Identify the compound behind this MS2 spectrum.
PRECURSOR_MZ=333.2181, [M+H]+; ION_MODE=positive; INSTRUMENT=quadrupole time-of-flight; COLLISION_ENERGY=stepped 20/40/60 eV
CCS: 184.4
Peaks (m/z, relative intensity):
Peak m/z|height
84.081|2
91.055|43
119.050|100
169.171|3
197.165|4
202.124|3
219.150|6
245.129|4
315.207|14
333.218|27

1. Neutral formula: C19H28N2O3
2. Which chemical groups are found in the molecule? amide; alcohol; benzene ring; piperidine
3. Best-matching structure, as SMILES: CCCC(C)(O)C(=O)NC1CCN(C(=O)c2ccc(C)cc2)CC1
